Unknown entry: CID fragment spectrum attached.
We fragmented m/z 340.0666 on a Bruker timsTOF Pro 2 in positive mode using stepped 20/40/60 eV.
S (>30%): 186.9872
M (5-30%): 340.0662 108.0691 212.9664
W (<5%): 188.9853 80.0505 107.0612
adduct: [M+H]+
neutral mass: 339.0582
precursor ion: C14H19BrN3O2+
fragments: 212.9664 C7H6BrN2O+; 186.9872 C6H8BrN2+; 108.0691 C6H8N2+
formula: C14H18BrN3O2
rdbe: 7
groups: urea; pyridine; aryl bromide
smiles: Cc1nccc(NC(=O)NC2CCOC2C2CC2)c1Br
name: rac-1-(3-bromo-2-methylpyridin-4-yl)-3-[(2R,3S)-2-cyclopropyloxolan-3-yl]urea
